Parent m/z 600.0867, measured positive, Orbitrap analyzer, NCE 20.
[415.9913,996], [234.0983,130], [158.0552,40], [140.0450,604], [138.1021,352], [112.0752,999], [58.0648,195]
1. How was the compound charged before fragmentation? [M]+
2. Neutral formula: C24H24BrClN9O3+
3. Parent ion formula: C24H24BrClN9O3+
4. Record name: Tarloxotinib
5. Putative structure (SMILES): Clc1ccc(Nc2ncnc3cnc(NC(=O)C=CC[N+](C)(C)Cc4c([N+](=O)[O-])ncn4C)cc23)cc1Br
